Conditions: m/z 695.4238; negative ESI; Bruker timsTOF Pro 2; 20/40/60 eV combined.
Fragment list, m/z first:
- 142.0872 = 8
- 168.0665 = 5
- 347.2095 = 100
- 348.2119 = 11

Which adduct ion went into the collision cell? [2M-H]-. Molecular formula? C18H28N4O3. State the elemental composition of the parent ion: C36H55N8O6-. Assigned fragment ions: 347.2095 C18H27N4O3-, 168.0665 C8H10NO3-, 142.0872 C7H12NO2-. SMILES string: CCC(C)n1ncc(NC(=O)NC2CCC(C(=O)O)CC2)c1C1CC1. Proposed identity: 4-({[1-(butan-2-yl)-5-cyclopropyl-1H-pyrazol-4-yl]carbamoyl}amino)cyclohexane-1-carboxylic acid.
